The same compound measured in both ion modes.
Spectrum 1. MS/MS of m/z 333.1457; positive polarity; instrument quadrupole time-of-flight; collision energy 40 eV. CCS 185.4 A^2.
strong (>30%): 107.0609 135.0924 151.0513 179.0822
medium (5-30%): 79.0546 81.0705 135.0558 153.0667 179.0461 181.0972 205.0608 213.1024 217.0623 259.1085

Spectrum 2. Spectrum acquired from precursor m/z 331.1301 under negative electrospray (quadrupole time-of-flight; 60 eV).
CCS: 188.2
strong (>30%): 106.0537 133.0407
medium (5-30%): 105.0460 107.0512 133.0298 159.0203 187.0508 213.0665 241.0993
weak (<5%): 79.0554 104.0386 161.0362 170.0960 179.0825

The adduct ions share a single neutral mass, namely 332.1384 from 333.1457 as [M+H]+, 332.1374 from 331.1301 as [M-H]-.
FORMULA	C17H20N2O5
FRAGMENTS	from the [M+H]+ precursor, 179.0822 C9H11N2O2+, 151.0513 C7H7N2O2+, 135.0924 C8H11N2+, 135.0558 C7H7N2O+, 107.0609 C6H7N2+
NAME	6-({4-[(ethoxycarbonyl)amino]phenyl}carbamoyl)cyclohex-3-ene-1-carboxylic acid
SMILES	CCOC(=O)Nc1ccc(NC(=O)C2CC=CCC2C(=O)O)cc1
